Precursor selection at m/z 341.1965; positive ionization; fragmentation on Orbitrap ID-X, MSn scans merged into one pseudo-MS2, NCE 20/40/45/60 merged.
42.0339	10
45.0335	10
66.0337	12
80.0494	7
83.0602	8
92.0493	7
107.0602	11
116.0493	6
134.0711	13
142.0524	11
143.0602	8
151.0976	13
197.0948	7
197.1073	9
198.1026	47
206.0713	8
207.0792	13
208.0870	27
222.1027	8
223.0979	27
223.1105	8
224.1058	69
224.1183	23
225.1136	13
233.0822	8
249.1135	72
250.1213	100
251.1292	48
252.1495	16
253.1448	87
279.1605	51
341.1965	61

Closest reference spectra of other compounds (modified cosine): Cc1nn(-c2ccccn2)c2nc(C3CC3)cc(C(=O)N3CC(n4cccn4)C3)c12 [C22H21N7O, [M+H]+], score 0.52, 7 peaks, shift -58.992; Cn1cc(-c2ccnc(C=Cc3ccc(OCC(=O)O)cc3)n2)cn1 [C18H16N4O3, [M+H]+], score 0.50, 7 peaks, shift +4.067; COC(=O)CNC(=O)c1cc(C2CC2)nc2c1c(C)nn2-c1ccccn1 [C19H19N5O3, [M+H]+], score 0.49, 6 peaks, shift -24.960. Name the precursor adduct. [M+H]+. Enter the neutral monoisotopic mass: 340.1899. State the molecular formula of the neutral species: C19H24N4O2. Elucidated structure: CCc1nn2c(NCCOCCO)cc(C)nc2c1-c1ccccc1.
